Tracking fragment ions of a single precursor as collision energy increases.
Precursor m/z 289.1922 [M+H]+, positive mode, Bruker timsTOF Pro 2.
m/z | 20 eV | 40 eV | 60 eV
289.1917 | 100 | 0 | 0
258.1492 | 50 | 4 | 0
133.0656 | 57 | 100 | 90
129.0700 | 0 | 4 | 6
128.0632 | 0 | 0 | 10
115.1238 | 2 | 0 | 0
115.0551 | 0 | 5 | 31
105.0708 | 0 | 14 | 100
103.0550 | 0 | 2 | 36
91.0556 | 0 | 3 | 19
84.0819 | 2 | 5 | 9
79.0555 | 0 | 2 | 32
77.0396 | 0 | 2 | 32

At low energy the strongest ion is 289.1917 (C17H25N2O2+), but at high energy 105.0708 (C8H9+) outgrows it.
Question: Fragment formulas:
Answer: 258.1492 C16H20NO2+; 133.0656 C9H9O+; 115.0551 C9H7+; 105.0708 C8H9+; 103.0550 C8H7+; 91.0556 C7H7+; 79.0555 C6H7+; 77.0396 C6H5+
Question: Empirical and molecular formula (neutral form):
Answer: C17H24N2O2
Question: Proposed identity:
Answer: 2-(3,4-dihydro-1H-2-benzopyran-1-yl)-1-{2-[(methylamino)methyl]pyrrolidin-1-yl}ethan-1-one
Question: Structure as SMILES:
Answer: c1cccc2c1CCOC2CC(=O)N1CCCC1CNC
